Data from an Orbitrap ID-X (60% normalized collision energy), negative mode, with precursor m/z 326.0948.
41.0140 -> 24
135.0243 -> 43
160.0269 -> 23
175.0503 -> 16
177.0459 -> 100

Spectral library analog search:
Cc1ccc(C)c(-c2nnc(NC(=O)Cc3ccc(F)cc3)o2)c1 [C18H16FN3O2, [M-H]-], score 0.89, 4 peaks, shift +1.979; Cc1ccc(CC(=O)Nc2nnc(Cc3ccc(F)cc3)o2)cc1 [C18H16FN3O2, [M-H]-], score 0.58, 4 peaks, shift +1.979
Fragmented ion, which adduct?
[M-H]-
Monoisotopic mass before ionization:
327.1019
What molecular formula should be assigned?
C17H14FN3O3
Exercise: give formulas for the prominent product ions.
41.0140 CHN2-
SMILES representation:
COc1cccc(-c2nnc(NC(=O)Cc3ccc(F)cc3)o2)c1
